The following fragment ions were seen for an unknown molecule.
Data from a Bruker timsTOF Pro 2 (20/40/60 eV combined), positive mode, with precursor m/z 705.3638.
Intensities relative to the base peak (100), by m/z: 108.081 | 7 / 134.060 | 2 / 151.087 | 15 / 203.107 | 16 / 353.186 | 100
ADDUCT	[2M+H]+
NEUTRAL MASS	352.1787
FRAGMENTS	353.186 C21H25N2O3+, 203.107 C13H15O2+, 151.087 C8H11N2O+
FORMULA	C21H24N2O3
RDBE	11
GROUPS	amide, benzene ring, pyridine
SMILES	c1(C2(NC(=O)Cc3ccncc3C)CCCC2)ccc2c(c1)OCCO2
